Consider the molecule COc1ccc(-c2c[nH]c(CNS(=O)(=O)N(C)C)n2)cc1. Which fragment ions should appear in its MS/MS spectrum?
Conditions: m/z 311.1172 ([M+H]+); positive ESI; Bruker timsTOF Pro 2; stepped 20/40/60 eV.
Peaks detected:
strong (>30%): 266.060 [C11H12N3O3S+] 187.084 202.098 [C11H12N3O+]
medium (5-30%): 133.061 159.073 148.077 174.080 [C10H10N2O+] 117.058 144.069 [C9H8N2+] 132.057
weak (<5%): 190.075 105.059
CCS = 174.2
